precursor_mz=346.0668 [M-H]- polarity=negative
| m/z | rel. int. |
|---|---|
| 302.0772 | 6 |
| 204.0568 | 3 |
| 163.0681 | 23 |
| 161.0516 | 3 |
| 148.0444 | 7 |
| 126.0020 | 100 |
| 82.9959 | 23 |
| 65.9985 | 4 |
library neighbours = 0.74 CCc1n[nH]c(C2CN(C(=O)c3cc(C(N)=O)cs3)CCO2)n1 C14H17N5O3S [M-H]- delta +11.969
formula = C16H14FN3O3S
fragments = 302.0772 C15H13FN3OS-; 163.0681 C9H8FN2-; 161.0516 C9H6FN2-; 126.0020 C5H4NOS-; 82.9959 C4H3S-
smiles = c1cc(C(=O)NCCc2nc3c(F)cccc3n2C)sc1C(=O)O
instrument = Bruker timsTOF Pro 2
collision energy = 40 eV
ccs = 189.7
